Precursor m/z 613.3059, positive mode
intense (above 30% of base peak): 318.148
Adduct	[2M+Na]+
Neutral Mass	295.1584
Formula	C16H22FNO3
Fragments	318.148 C16H22FNNaO3+
Instrument	Bruker timsTOF Pro 2
Collision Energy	40 eV
Ccs	243.1
